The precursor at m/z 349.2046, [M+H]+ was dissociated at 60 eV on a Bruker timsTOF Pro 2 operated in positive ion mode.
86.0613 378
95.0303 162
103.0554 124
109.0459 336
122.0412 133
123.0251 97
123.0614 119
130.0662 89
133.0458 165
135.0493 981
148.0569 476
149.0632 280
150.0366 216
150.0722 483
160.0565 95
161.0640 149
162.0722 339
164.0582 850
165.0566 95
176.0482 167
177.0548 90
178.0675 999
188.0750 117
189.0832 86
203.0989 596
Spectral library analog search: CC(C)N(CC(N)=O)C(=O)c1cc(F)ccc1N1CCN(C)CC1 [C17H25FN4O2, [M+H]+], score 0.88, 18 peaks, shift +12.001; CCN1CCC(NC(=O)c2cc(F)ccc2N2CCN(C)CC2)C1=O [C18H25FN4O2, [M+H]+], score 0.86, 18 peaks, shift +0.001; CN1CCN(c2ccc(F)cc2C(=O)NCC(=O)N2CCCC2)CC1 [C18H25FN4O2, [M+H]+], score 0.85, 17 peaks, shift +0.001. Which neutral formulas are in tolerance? C10H27ClF2N8O (+2.5 ppm), C18H25FN4O2 (+3.4 ppm), C13H26ClFN8 (+5.8 ppm), C15H26F6N2 (-7.7 ppm); 31 CHNOPSFCl formulas within 10 ppm. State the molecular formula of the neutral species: C18H25FN4O2. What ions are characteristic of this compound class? 109.0459 = fluorobenzyl. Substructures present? amide; tertiary amine; aniline nitrogen; benzene ring; piperidine; piperazine; aryl fluoride. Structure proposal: CN1CCN(c2ccc(F)cc2C(=O)N2CCCC(C(N)=O)C2)CC1.
